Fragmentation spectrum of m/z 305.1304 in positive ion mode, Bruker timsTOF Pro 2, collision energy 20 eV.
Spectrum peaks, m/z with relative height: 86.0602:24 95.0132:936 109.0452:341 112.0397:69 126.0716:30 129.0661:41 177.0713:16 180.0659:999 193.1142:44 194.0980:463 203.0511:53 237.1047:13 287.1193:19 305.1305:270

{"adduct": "[M+H]+", "neutral_mass": "304.1223", "precursor_ion": "C16H18FN2O3+", "fragments": "194.0980 C11H13FNO+, 193.1142 C11H14FN2+, 180.0659 C9H10NO3+, 129.0661 C5H9N2O2+, 112.0397 C5H6NO2+, 109.0452 C7H6F+, 95.0132 C5H3O2+", "diagnostic_ions": "109.0452 = fluorobenzyl", "formula": "C16H17FN2O3", "rdbe": "9", "groups": "amide, benzene ring, furan, aryl fluoride", "name": "N-[(4-fluorophenyl)methyl]-4-[(furan-2-yl)formamido]butanamide", "smiles": "O=C(CCCNC(=O)c1ccco1)NCc1ccc(F)cc1"}
